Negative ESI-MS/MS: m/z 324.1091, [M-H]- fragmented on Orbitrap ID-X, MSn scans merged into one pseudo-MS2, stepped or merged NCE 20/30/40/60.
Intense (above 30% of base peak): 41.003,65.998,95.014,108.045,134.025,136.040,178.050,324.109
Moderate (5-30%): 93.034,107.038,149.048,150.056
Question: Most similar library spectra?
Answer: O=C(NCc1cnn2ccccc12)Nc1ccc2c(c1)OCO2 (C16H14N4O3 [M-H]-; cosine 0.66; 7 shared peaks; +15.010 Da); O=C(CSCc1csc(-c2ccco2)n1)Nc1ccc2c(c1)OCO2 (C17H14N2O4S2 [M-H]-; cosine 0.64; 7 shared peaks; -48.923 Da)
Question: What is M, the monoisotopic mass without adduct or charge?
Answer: 325.1175
Question: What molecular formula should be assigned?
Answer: C16H15N5O3
Question: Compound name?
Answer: N-(2H-1,3-BENZODIOXOL-5-YL)-3-({IMIDAZO[1,2-A]PYRAZIN-3-YL}AMINO)PROPANAMIDE
Question: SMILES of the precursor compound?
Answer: O=C(CCNc1cnc2cnccn12)Nc1ccc2c(c1)OCO2
